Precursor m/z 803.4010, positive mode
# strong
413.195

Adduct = [2M+Na]+
Formula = C23H26N4O2
Instrument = Bruker timsTOF Pro 2
Collision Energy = 40 eV
Ccs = 285.6
